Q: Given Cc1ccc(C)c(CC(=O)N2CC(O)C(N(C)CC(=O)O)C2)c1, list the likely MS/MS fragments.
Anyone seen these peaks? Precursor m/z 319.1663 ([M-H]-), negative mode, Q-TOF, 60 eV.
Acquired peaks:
mz: [173.0946, 145.0658, 144.0573, 131.0365, 130.0414, 127.0866, 125.0699, 119.0865, 88.0399, 84.0100]
abundance: [3, 100, 16, 3, 39, 14, 3, 16, 2, 22]
assignment: [null, "C10H9O-", "C10H8O-", null, "C9H6O-", "C6H11N2O-", "C6H9N2O-", "C9H11-", "C3H6NO2-", "C3H2NO2-"]
Collision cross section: 186.2
